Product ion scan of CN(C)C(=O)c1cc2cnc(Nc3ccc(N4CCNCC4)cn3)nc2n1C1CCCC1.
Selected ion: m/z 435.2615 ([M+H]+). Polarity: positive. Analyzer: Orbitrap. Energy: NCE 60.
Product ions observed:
83.0602 2 C4H7N2+
162.1027 3 C9H12N3+
180.1132 9
189.1134 8 C10H13N4+
251.1039 2 C13H11N6+
252.1116 100
267.0988 26
294.1462 83 C15H16N7+
309.1332 22 C15H15N7O+
322.1411 14 C16H16N7O+
